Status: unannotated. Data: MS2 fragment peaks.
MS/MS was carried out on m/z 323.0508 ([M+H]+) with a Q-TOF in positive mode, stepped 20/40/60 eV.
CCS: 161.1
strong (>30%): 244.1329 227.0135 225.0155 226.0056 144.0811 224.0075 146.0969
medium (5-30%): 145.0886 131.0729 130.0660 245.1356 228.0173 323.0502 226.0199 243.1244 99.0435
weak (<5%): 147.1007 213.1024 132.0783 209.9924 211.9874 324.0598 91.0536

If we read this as [M+H]+, the neutral should be 323.0508 - 1.0073 = 322.0435 Da.
Allowing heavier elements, C13H15BrN4O fits at +1.9 ppm (RDBE 8).
With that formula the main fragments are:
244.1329 C13H16N4O+, loss of a bromine radical (Br)
243.1244 C13H15N4O+, loss of hydrogen bromide (BrH)
225.0155 C10H12BrN+, loss of C3H4N3O
224.0075 C10H11BrN+, loss of C3H5N3O
146.0969 C10H12N+, loss of C3H4BrN3O
145.0886 C10H11N+, loss of C3H5BrN3O
144.0811 C10H10N+, loss of C3H6BrN3O
99.0435 C3H5N3O+, loss of C10H11BrN
Explained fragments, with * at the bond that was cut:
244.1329 *c1cc2c(cc1C)CCCN2Cc1nc(=O)[nH][nH]1
243.1244 *c1cc2c(cc1C)CCCN2Cc1nc(=O)[nH][nH]1
225.0155 *N1CCCc2cc(C)c(Br)cc21
224.0075 *N1CCCc2cc(C)c(Br)cc21
Hit: 5-[(7-bromo-6-methyl-1,2,3,4-tetrahydroquinolin-1-yl)methyl]-2,3-dihydro-1H-1,2,4-triazol-3-one, C13H15BrN4O, Cc1cc2c(cc1Br)N(Cc1nc(=O)[nH][nH]1)CCC2
